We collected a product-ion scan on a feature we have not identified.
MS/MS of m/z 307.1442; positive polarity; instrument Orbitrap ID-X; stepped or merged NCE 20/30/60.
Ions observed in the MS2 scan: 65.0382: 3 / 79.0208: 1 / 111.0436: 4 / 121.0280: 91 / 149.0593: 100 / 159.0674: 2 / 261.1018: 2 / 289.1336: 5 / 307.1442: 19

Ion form [M+H]+; neutral M computed as 307.1442 - 1.0073 = 306.1369.
Entry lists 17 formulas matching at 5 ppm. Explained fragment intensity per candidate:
C10H20FN6O2P 0.0 ppm, 100%
C19H18N2O2 +0.3 ppm, 100%
C11H20ClFN6O -0.6 ppm, 56%
C9H16F2N8O2 +1.6 ppm, 100%
C16H19FN2O3 -3.4 ppm, 100%
Fragment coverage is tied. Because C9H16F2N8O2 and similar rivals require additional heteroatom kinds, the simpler C19H18N2O2 is chosen (+0.3 ppm; RDBE 12).
With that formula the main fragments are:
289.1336 C19H17N2O+, loss of water (H2O)
149.0593 C9H9O2+, loss of C10H10N2
121.0280 C7H5O2+, loss of C12H14N2
65.0382 C5H5+, loss of C14H14N2O2
Which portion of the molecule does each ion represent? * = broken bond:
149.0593 *C(=O)c1ccc(OCC)cc1
121.0280 *Oc1ccc(C(*)=O)cc1
Answer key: 4-ethoxy-N-(2-methylquinolin-8-yl)benzamide (C19H18N2O2); SMILES CCOc1ccc(C(=O)Nc2cccc3ccc(C)nc23)cc1
